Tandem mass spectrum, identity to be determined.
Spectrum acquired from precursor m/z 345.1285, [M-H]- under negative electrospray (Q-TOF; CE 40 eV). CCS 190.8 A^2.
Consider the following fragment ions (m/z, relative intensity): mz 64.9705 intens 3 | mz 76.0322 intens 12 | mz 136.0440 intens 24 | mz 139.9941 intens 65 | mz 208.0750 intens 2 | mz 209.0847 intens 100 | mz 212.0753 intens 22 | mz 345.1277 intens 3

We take [M-H]-, so the intact neutral weighs 345.1285 + 1.0073 = 346.1358 Da.
10 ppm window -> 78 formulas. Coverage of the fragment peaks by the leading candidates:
C15H23FN2O4S -1.4 ppm, 100%
C18H22N2O3S +1.9 ppm, 99%
C14H21F2N4O2P -3.6 ppm, 98%
C12H23N6O2PS +4.9 ppm, 100%
Tie-break: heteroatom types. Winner C18H22N2O3S (+1.9 ppm, RDBE 9); runner-up C15H23FN2O4S needs more element kinds.
The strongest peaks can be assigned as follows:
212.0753 C10H14NO2S-, loss of C8H7NO
209.0847 C14H11NO-, loss of C4H10NO2S
139.9941 C6H4O2S-, loss of C12H17N2O
136.0440 C4H10NO2S-, loss of C14H11NO
76.0322 C6H4-, loss of C12H17N2O3S
Structural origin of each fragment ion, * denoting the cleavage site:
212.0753 *c1ccc(S(=O)(=O)N(CC)CC)cc1
209.0847 *c1ccc(C(=O)Nc2cccc(C)c2)cc1
139.9941 *c1ccc(S(*)(=O)=O)cc1
136.0440 *S(=O)(=O)N(CC)CC
The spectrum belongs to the C18H22N2O3S compound CCN(CC)S(=O)(=O)c1ccc(C(=O)Nc2cccc(C)c2)cc1.
